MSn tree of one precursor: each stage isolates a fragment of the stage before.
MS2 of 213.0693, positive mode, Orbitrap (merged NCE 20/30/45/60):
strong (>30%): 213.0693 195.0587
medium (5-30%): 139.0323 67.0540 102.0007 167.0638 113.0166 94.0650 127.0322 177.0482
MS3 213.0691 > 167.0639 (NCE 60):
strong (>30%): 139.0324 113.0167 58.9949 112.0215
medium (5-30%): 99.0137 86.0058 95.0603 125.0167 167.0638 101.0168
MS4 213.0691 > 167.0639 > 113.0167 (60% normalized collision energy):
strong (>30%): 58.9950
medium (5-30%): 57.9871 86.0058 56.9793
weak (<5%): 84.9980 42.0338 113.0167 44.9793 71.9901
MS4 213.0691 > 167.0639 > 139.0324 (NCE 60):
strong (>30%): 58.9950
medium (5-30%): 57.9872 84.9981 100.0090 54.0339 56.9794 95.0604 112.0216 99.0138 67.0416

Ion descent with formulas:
C9H13N2O2S+ -(CH2O2)-> C8H11N2S+ -(C4H6)-> C4H5N2S+
C9H13N2O2S+ -(CH2O2)-> C8H11N2S+ -(C2H4)-> C6H7N2S+
Q: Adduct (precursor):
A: [M+H]+
Q: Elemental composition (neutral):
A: C9H12N2O2S
Q: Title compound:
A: 1-(thiazol-2-yl)piperidine-3-carboxylic acid
Q: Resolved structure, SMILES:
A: s1ccnc1N1CCCC(C(=O)O)C1
